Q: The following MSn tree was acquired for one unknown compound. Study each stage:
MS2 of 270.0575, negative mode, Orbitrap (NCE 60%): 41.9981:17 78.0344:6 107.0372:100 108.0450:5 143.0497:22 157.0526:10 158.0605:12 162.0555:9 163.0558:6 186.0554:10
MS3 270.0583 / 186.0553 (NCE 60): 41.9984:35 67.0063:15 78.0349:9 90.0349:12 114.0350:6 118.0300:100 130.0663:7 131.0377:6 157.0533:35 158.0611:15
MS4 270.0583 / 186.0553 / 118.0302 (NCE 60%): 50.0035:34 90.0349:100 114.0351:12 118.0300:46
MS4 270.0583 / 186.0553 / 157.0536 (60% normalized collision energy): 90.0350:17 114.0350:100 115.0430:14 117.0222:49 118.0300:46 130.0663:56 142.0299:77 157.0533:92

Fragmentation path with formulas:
C12H10F2NO4-, minus CH2F2O2 gives C11H8NO2-, minus C4H4O gives C7H4NO-
C12H10F2NO4-, minus CH2F2O2 gives C11H8NO2-, minus CHO gives C10H7NO-
1. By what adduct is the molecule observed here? [M-H]-
2. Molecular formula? C12H11F2NO4
3. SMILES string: O=C(O)c1cc(NC(=O)C2CC(F)(F)C2)ccc1O
4. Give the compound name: 5-(3,3-difluorocyclobutaneamido)-2-hydroxybenzoic acid
